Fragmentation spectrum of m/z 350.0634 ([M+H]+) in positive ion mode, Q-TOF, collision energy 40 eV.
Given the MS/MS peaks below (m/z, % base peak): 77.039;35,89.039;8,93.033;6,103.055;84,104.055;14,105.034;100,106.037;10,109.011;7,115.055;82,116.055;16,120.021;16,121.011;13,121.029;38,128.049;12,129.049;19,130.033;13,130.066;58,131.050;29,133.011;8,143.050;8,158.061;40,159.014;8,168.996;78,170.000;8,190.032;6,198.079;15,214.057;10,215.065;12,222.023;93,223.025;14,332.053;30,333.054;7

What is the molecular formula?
C15H15N3O3S2
In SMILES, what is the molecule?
C#CCNS(=O)(=O)c1cccc(C(=O)Nc2nc(C)c(C)s2)c1
Name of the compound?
N-(4,5-dimethyl-1,3-thiazol-2-yl)-3-[(prop-2-yn-1-yl)sulfamoyl]benzamide
